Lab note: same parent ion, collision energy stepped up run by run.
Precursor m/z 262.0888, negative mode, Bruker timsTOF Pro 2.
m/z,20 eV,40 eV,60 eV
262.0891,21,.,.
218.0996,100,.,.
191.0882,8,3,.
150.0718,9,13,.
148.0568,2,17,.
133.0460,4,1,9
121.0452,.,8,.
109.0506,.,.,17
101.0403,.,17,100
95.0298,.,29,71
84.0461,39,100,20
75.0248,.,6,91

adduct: [M-H]-
fragments: 218.0996 C13H13FNO-, 150.0718 C9H9FN-, 148.0568 C9H7FN-, 95.0298 C6H4F-, 84.0461 C4H6NO-
formula: C14H14FNO3
smiles: O=C(O)C1(C(=O)NC2CC2c2cccc(F)c2)CC1
